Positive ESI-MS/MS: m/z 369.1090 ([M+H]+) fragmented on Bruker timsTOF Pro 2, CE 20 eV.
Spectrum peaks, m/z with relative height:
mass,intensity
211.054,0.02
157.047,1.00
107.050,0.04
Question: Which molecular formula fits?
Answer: C17H18F2N2O3S
Question: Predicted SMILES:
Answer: O(c1ccc(CN2CCCc3ccc(S(N)(=O)=O)cc32)cc1)C(F)F
